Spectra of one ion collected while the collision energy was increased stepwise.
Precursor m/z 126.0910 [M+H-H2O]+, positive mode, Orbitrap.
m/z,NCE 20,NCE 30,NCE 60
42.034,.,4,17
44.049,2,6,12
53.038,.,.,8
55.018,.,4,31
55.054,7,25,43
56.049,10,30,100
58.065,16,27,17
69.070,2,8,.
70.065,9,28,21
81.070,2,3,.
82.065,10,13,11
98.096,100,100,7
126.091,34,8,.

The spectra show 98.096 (C6H12N+) as the strongest signal at low energy, with 56.049 (C3H6N+) taking its place at high energy.
fragments: 98.096 C6H12N+, 82.065 C5H8N+, 70.065 C4H8N+, 58.065 C3H8N+, 56.049 C3H6N+, 55.054 C4H7+, 55.018 C3H3O+, 44.049 C2H6N+
formula: C7H13NO2
smiles: CC1NCCCC1C(=O)O
